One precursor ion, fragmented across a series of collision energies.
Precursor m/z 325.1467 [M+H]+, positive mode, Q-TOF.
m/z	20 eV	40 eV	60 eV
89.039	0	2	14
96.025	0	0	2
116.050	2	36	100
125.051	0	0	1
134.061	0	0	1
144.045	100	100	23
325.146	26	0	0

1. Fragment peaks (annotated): 144.045 C9H6NO+
2. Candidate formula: C18H17FN4O
3. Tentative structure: O=C(NC1CCN(c2ncccc2F)C1)c1ccc2[nH]ccc2c1
4. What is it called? N-[1-(3-fluoropyridin-2-yl)pyrrolidin-3-yl]-1H-indole-5-carboxamide
